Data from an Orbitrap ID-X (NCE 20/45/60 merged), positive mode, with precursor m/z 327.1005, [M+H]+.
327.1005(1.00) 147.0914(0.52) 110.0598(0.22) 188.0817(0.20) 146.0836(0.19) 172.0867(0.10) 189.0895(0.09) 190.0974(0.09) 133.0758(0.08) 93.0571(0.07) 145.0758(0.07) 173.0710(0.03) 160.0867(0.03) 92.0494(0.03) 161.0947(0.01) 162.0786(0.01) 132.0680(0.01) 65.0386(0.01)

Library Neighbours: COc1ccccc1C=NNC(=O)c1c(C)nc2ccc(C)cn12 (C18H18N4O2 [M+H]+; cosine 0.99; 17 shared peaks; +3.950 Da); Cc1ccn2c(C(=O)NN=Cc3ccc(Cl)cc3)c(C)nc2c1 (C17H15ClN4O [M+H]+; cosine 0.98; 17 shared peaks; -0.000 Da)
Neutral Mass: 326.0934
Formula: C17H15ClN4O
Precursor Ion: C17H16ClN4O+
Fragments: 188.0817 C10H10N3O+; 147.0914 C9H11N2+; 146.0836 C9H10N2+
Smiles: Cc1ccc2nc(C)c(C(=O)NN=Cc3cccc(Cl)c3)n2c1
